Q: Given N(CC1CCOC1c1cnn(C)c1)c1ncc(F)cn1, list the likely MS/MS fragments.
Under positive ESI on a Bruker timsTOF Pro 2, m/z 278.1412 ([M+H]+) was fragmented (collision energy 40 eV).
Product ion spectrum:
strong (>30%): 153.1027 [C8H13N2O+] 126.0465 [C5H5FN3+]
medium (5-30%): 135.0921 [C8H11N2+] 123.0924 122.0841 95.0605 [C5H7N2+] 94.0653 108.0812
Ion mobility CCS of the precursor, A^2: 160.1
